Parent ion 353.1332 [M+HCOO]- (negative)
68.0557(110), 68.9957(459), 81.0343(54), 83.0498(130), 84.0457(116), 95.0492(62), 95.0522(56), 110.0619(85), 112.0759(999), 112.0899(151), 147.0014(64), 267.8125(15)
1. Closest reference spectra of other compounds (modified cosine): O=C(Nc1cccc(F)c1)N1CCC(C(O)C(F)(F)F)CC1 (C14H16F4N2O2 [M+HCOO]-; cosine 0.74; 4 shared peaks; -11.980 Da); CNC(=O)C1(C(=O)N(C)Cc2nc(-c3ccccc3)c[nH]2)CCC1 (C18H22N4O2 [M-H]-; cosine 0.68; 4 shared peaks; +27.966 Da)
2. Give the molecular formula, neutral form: C13H19F3N2O3
3. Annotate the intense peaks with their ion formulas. 112.0759 C6H10NO-, 95.0492 C6H7O-, 84.0457 C4H6NO-, 83.0498 C5H7O-, 81.0343 C5H5O-, 68.9957 CF3-
4. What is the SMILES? O=C(NC1C2COCC21)N1CCCC(O)(C(F)(F)F)CC1
5. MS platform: Bruker timsTOF Pro 2
6. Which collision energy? 60 eV
7. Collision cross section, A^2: 174.5
